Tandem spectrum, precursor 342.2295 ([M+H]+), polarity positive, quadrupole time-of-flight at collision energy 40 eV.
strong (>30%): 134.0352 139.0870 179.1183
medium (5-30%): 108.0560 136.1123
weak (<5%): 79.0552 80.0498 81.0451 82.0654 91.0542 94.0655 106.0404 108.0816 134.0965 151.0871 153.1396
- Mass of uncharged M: 341.2216
- Give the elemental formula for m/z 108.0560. C5H6N3+
- Neutral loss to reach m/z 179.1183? C9H13N3
- Write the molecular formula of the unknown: C19H27N5O
- Ring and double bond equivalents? 9
- Does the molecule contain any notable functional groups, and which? tertiary amine; nitrile; urea; piperidine; alkyne
- Identify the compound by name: 1-[1-(but-3-yn-1-yl)piperidin-4-yl]-3-(1-tert-butyl-4-cyano-1H-pyrrol-2-yl)urea
- Give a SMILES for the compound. C#CCCN1CCC(NC(=O)Nc2cc(C#N)cn2C(C)(C)C)CC1
